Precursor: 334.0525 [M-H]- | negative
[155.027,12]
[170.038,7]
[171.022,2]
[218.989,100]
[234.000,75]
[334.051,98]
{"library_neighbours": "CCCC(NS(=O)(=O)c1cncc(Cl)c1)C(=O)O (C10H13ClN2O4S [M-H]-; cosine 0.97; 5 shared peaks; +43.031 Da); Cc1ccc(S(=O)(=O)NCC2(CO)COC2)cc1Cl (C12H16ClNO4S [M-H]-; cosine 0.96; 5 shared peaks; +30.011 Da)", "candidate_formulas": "C13H18ClNO5S (+1.1 ppm), C14H13F4NO2S (-1.6 ppm), C11H14F5NO3S (-5.0 ppm), C19H13NO3S (-5.5 ppm), C11H15Cl2F4N3 (+5.6 ppm); 93 CHNOPSFCl formulas within 10 ppm", "formula": "C13H18ClNO5S", "smiles": "COCc1cc(Cl)cc(S(=O)(=O)NC(C(=O)O)C(C)C)c1", "instrument": "Bruker timsTOF Pro 2", "collision_energy": "20/40/60 eV combined", "ccs": "180.6"}
